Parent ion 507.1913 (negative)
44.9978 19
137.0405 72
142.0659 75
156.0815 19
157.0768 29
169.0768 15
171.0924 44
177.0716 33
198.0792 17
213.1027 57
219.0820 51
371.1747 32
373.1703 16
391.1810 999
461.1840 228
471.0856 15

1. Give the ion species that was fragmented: [M+HCOO]-
2. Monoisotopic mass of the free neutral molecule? 462.1930
3. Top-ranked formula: C25H26F4N2O2
4. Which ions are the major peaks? 461.1840 C25H25F4N2O2-, 391.1810 C22H23F4N2-, 213.1027 C13H13N2O-, 142.0659 C10H8N-, 137.0405 C8H6FO-
5. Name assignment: Mapracorat
6. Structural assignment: c12c(cc(F)cc1C(C)(C)CC(O)(CNc1cccc3nc(C)ccc13)C(F)(F)F)CCO2
7. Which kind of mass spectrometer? Orbitrap ID-X, MSn scans merged into one pseudo-MS2
8. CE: merged NCE 15/20/40/60
